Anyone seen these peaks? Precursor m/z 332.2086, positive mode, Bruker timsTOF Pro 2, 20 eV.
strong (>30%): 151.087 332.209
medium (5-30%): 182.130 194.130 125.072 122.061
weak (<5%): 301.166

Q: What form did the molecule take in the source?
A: [M+H]+
Q: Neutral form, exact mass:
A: 331.2008
Q: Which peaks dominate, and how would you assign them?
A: 194.130 C10H16N3O+, 182.130 C9H16N3O+, 151.087 C8H11N2O+, 125.072 C6H9N2O+, 122.061 C7H8NO+
Q: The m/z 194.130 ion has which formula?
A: C10H16N3O+
Q: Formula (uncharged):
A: C17H25N5O2
Q: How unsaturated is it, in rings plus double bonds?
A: 8
Q: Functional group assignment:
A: methoxy, secondary amine, tertiary amine, pyridine, morpholine, pyrazole
Q: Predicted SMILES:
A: COc1cccc(CNCC2OCCN(C)C2c2ccnn2C)n1
